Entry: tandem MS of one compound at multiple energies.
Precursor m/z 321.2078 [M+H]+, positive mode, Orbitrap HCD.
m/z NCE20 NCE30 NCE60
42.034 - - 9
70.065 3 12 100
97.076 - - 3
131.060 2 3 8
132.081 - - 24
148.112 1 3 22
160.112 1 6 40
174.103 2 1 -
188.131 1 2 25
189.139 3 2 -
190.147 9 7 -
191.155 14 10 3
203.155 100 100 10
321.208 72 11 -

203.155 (C13H19N2+) dominates at low energy and 70.065 (C4H8N+) at high energy.
Neutral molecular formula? C20H24N4
Give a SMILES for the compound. Cc1ccc(N2CCN(Cc3nc4ccccc4[nH]3)CC2)cc1C
